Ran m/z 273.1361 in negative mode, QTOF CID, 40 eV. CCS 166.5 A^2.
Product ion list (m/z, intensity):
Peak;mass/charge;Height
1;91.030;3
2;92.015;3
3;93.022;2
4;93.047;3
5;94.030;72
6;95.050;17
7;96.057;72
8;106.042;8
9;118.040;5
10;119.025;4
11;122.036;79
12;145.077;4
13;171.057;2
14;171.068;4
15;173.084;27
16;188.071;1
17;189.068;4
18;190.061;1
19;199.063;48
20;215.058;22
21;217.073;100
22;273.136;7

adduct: [M-H]-
neutral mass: 274.1430
precursor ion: C14H17N4O2-
fragments: 217.073 C10H9N4O2-; 215.058 C10H7N4O2-; 199.063 C10H7N4O-; 173.084 C9H9N4-; 122.036 C5H4N3O-; 106.042 C5H4N3-; 96.057 C4H6N3-; 94.030 C5H4NO-
neutral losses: C4H8 (butene) to 217.073
formula: C14H18N4O2
rdbe: 8
groups: amide, phenol, pyridine, pyrazole
smiles: Cc1cc(NC(=O)c2cccnc2O)n(C(C)(C)C)n1
